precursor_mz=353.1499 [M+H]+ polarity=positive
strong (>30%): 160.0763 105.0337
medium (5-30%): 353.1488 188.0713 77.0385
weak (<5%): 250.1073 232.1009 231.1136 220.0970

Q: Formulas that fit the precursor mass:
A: C20H20N2O4 (+0.9 ppm), C10H21ClF4N6O (+7.0 ppm), C20H21ClN4 (-8.1 ppm), C23H22ClF (+9.1 ppm); 75 CHNOPSFCl formulas within 10 ppm
Q: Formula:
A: C20H20N2O4
Q: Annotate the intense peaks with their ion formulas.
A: 188.0713 C11H10NO2+; 160.0763 C10H10NO+; 105.0337 C7H5O+; 77.0385 C6H5+
Q: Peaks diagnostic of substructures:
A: 105.0337 = benzoyl, 77.0385 = phenyl
Q: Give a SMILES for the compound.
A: O=C(Nc1ccc2c(c1)OCCCO2)C1CCN1C(=O)c1ccccc1
Q: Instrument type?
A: Bruker timsTOF Pro 2
Q: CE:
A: 20/40/60 eV combined
Q: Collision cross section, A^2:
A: 190.9
